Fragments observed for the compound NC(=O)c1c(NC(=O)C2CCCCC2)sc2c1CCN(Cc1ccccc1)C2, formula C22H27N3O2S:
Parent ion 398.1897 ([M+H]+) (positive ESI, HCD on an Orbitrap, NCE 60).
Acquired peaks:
tall [over 30%]:
91.0538
medium [5 to 30%]:
83.0851 120.0803 169.0427
short [up to 5%]:
152.0161 170.0267
